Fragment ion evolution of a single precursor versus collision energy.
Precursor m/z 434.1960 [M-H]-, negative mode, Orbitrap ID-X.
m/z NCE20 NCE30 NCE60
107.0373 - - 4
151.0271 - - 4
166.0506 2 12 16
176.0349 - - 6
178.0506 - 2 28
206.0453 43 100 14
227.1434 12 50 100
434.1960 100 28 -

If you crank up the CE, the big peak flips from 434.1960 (C26H28NO5-) to 227.1434 (C16H19O-).
Question: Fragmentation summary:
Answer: 227.1434 C16H19O-, 206.0453 C10H8NO4-, 178.0506 C9H8NO3-, 166.0506 C8H8NO3-
Question: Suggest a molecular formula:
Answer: C26H29NO5
Question: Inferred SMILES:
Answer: COC(=O)c1ccc(O)c(NC(=O)COc2ccc(C34CC5CC(CC(C5)C3)C4)cc2)c1
